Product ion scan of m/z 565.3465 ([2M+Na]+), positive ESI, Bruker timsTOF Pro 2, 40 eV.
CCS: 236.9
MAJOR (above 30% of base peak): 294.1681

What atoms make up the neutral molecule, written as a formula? C14H25NO4. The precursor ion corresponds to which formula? C28H50N2NaO8+.
